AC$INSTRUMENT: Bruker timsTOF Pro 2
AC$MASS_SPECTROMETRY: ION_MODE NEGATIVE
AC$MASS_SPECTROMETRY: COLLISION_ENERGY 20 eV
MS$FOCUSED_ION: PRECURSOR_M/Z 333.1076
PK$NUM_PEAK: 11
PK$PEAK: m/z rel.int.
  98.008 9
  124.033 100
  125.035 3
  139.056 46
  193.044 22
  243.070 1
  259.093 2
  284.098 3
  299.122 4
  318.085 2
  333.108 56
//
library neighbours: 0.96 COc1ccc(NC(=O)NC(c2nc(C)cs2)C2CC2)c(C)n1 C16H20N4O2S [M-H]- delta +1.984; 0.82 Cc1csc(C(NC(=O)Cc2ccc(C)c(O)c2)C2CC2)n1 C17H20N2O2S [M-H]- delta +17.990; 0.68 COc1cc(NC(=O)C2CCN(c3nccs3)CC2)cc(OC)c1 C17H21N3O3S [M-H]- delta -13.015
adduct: [M-H]-
formula: C17H19FN2O2S
smiles: COc1ccc(CC(=O)NC(c2nc(C)cs2)C2CC2)cc1F
